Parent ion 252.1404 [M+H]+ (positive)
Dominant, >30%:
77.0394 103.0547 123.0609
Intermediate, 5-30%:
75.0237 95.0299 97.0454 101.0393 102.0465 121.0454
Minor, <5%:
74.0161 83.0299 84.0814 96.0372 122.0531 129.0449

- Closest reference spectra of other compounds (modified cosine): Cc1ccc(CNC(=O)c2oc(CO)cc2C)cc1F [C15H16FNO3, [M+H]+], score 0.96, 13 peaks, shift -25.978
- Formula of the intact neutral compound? C14H18FNO2
- Can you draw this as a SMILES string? Cc1ccc(F)cc1CN1CCCCC1C(=O)O
- MS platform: Bruker timsTOF Pro 2
- Which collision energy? 60 eV
